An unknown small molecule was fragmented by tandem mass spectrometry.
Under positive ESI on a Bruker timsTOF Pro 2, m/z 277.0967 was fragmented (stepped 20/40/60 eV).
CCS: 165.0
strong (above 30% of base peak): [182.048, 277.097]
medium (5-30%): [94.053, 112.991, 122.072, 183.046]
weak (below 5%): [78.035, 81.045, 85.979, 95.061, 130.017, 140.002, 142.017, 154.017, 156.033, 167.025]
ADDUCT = [M+H]+
PRECURSOR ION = C12H14ClN6+
FRAGMENTS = 182.048 C8H9ClN3+, 122.072 C6H8N3+, 112.991 C4H2ClN2+
FORMULA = C12H13ClN6
RDBE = 9
GROUPS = piperazine; pyrimidine; aryl chloride
SMILES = Clc1cnc(N2CCN(c3ccnnc3)CC2)nc1
